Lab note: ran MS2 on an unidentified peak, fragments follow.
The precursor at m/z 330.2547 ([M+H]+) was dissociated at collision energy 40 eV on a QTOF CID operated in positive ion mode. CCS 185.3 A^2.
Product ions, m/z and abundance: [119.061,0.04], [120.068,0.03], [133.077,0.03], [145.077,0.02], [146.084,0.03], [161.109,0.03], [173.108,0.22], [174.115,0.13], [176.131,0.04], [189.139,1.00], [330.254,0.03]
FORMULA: C20H31N3O
SMILES: c1ccc(NCC(=O)NC2CCCCCC2)c(N2CCCCC2)c1
